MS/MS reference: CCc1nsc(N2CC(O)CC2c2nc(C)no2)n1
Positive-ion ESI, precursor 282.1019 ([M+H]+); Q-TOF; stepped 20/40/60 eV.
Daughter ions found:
88.022 (0.06) 93.045 (0.03)[C5H5N2+] 98.007 (0.04)[C4H4NS+] 115.033 (0.02)[C4H7N2S+] 125.017 (0.12)[C5H5N2S+] 142.044 (0.06)[C5H8N3S+] 170.076 (0.09)[C7H12N3S+] 180.060 (0.23)[C8H10N3S+] 198.070 (1.00)[C8H12N3OS+] 224.050 (0.02) 282.102 (0.58)[C11H16N5O2S+]
Collision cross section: 159.1
